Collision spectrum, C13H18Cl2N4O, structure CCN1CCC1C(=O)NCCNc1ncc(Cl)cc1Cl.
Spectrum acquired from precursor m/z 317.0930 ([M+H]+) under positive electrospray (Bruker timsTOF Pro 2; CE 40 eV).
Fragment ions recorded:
84.081 (1.00) 98.060 (0.04) 188.998 (0.14) 216.009 (0.11) 244.005 (0.07)
CCS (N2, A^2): 173.8
